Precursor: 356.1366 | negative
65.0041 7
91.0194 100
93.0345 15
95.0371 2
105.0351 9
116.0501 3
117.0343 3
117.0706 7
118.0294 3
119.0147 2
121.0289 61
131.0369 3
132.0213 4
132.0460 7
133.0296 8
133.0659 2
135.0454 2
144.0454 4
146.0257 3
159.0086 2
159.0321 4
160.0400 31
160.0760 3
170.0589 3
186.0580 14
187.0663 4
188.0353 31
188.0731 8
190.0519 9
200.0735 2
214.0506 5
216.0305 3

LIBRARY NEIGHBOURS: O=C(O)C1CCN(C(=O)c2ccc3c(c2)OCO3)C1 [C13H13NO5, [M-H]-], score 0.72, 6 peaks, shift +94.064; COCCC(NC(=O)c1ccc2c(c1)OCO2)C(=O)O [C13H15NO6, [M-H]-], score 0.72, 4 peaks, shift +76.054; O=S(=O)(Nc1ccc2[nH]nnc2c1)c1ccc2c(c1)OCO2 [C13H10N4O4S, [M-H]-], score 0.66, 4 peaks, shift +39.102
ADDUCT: [M-H]-
CANDIDATE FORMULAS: C17H19N5O4 (+0.5 ppm), C14H28FNO4S2 (-1.4 ppm), C10H16F5N9 (-2.8 ppm), C16H24ClN3O4 (-4.6 ppm); 65 CHNOPSFCl formulas within 10 ppm
FORMULA: C17H19N5O4
SMILES: Cn1cnnc1CNC(=O)C1CCCN1C(=O)c1ccc2c(c1)OCO2
INSTRUMENT: Bruker timsTOF Pro 2
COLLISION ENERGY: 60 eV
CCS: 185.9
